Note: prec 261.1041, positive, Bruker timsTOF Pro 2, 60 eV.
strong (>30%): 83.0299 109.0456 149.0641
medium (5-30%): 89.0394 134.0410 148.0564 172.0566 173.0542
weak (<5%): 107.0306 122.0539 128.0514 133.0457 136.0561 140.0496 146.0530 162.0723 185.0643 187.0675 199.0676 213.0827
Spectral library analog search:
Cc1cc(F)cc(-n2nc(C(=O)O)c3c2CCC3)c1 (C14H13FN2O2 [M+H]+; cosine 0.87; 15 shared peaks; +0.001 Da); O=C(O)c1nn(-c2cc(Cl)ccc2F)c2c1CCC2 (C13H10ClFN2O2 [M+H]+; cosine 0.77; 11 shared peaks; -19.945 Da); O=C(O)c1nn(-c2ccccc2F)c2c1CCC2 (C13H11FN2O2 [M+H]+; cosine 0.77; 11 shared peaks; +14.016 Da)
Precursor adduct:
[M+H]+
Provide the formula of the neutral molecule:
C14H13FN2O2
Resolved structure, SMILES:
OC(=O)c1nn(-c2cc(C)ccc2F)c2c1CCC2
